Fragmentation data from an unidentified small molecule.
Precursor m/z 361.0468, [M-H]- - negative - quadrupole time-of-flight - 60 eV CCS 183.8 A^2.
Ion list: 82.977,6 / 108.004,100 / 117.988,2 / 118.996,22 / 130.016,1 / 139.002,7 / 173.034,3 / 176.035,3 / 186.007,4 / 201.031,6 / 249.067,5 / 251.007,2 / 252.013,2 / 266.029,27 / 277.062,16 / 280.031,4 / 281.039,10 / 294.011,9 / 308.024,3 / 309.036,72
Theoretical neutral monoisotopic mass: 362.0537
Formula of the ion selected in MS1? C17H11F2N2O3S-
Which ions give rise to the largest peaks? 309.036 C16H9N2O3S-; 277.062 C16H9N2O3-; 266.029 C15H8NO2S-; 118.996 C7H3S-; 108.004 C6H4S-
Note: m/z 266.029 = C15H8NO2S-
Which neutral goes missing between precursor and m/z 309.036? CH2F2
Give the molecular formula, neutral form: C17H12F2N2O3S
Sum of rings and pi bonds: 12
Does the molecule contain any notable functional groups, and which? amide; imide; thioether; benzene ring
In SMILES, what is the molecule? CN1C(=O)c2ccc(NC(=O)c3ccc(SC(F)F)cc3)cc2C1=O
